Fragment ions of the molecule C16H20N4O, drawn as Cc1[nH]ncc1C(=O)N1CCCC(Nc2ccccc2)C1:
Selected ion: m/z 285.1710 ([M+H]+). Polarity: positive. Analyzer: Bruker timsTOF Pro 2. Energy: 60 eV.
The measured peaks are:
82.0295:7[C4H4NO+] 84.0817:40[C5H10N+] 109.0403:100[C5H5N2O+]
